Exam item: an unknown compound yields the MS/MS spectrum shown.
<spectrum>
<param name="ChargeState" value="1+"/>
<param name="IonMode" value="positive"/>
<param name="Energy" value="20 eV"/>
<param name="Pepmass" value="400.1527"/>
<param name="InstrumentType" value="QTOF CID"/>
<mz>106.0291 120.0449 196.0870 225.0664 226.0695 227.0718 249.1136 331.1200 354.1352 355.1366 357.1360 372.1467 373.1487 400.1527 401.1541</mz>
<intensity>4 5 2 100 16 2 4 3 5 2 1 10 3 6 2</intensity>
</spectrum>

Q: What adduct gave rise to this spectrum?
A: [M+H]+
Q: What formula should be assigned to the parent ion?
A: C21H18N7O2+
Q: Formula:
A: C21H17N7O2
Q: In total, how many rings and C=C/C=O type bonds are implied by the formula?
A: 17
Q: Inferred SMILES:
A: Cc1nnnn1-c1cccc(NC(=O)c2cccc(NC(=O)c3cccnc3)c2)c1
